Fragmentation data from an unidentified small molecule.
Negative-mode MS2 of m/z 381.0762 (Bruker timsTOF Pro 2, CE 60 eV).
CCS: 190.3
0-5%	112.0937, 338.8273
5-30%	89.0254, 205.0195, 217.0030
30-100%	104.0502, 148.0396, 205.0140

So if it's [M-H]-, the molecule itself is 381.0762 + 1.0073 = 382.0835 Da.
Of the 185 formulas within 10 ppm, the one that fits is C19H15ClN4O3 (+0.5 ppm, RDBE 14).
Fragment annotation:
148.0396 C8H6NO2-, loss of C11H8ClN3O
104.0502 C7H6N-, loss of C12H8ClN3O3
Which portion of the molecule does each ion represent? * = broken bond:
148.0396 *c1cccc2c1oc(=O)n2C
Formula C19H15ClN4O3 - structure Cc1cc(NC(=O)c2cccc3c2oc(=O)n3C)n(-c2ccc(Cl)cc2)n1.
